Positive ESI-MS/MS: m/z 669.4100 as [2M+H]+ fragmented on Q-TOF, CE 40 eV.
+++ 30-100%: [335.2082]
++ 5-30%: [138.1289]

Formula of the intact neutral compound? C17H26N4O3. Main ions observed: 335.2082 C17H27N4O3+, 138.1289 C9H16N+. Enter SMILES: CCn1cc(CNC(=O)C2NCCC3CCCCC32)c(=O)[nH]c1=O.
